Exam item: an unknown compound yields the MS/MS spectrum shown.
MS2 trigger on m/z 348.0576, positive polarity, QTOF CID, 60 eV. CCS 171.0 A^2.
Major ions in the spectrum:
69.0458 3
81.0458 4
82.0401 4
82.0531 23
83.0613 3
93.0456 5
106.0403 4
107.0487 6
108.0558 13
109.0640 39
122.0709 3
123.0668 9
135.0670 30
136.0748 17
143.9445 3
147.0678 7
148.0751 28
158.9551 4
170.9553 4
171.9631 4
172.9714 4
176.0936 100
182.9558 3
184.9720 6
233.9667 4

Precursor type [M+H]+; M(neutral) = 348.0576 - 1.0073 = 347.0503 Da.
The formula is C13H14BrN7 (+2.6 ppm, RDBE 10).
My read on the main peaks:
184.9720 C6H6BrN2+, loss of C7H9N5
176.0936 C8H10N5+, loss of C5H5BrN2
170.9553 C5H4BrN2+, loss of C8H11N5
148.0751 C7H8N4+, loss of C6H7BrN3
147.0678 C7H7N4+, loss of C6H8BrN3
135.0670 C6H7N4+, loss of C7H8BrN3
93.0456 C5H5N2+, loss of C8H10BrN5
Portions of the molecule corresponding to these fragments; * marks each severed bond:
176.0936 *N(C)c1cc(C)nc2nc(C)nn12
170.9553 *Cc1ncc(Br)cn1
148.0751 *c1cc(C)nc2nc(C)nn12
147.0678 *c1cc(C)nc2nc(C)nn12
ID: Cc1cc(N(C)Cc2ncc(Br)cn2)n2nc(C)nc2n1  FORMULA: C13H14BrN7
